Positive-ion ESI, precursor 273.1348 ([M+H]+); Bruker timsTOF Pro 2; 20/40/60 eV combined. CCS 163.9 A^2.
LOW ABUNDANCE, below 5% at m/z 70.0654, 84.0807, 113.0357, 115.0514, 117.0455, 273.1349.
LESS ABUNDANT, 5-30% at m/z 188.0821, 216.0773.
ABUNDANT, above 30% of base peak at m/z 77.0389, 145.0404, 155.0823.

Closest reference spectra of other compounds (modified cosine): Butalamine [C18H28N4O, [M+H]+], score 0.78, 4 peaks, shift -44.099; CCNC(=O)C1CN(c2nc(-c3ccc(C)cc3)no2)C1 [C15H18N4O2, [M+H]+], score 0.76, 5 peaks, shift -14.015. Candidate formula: C14H16N4O2. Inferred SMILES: C1(NC(=O)CN(C)c2nc(-c3ccccc3)no2)CC1.
